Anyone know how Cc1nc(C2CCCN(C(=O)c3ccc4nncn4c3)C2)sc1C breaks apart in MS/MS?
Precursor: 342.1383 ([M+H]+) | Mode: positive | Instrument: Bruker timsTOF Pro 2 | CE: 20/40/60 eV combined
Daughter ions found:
91.029 51
96.056 62
118.040 49 C6H4N3+
119.024 122
120.056 99 C6H6N3+
126.038 30 C6H8NS+
140.054 75 C7H10NS+
146.035 366 C7H4N3O+
148.051 120 C7H6N3O+
163.062 30 C7H7N4O+
164.054 36 C9H10NS+
165.061 80 C9H11NS+
168.084 35 C9H14NS+
180.085 229 C10H14NS+
195.095 34 C10H15N2S+
342.139 999 C17H20N5OS+
CCS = 182.8
